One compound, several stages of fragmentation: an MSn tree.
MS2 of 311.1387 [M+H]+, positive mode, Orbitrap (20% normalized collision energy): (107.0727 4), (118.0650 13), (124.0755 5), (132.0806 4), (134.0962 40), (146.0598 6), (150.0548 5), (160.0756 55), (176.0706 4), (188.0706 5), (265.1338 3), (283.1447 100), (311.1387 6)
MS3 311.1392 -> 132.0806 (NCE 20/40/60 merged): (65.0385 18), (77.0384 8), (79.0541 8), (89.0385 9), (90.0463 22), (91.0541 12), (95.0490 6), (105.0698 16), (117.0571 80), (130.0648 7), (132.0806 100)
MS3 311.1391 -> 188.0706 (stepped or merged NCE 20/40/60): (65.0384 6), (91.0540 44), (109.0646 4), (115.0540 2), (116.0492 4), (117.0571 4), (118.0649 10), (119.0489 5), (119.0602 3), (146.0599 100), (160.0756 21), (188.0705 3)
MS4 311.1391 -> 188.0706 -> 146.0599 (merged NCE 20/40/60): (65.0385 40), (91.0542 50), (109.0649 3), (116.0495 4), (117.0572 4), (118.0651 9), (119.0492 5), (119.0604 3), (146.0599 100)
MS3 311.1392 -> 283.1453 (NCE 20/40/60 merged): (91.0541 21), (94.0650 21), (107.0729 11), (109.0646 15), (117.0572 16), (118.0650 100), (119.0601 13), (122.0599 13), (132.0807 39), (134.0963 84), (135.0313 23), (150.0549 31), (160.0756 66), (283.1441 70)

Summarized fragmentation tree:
C18H19N2O3+ -(C9H9NO3)-> C9H10N+
C18H19N2O3+ -(C7H9NO)-> C11H10NO2+ -(C2H2O)-> C9H8NO+
C18H19N2O3+ -(CO)-> C17H19N2O2+
Assigned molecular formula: C18H18N2O3
Structure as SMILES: COc1ccccc1N1C(=O)CC(Nc2ccc(C)cc2)C1=O
